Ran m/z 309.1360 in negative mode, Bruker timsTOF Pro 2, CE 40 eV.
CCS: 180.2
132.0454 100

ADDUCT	[M-H]-
CANDIDATE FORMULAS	C17H18N4O2 (+1.0 ppm), C9H19F5N4O2 (+1.5 ppm), C14H22ClF3N2 (+3.0 ppm); 32 CHNOPSFCl formulas within 10 ppm
FORMULA	C17H18N4O2
PRECURSOR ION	C17H17N4O2-
FRAGMENTS	132.0454 C8H6NO-
RDBE	11
SMILES	Cc1ccc2oc(C(=O)Nc3ccnn3C(C)C3CC3)cc2n1
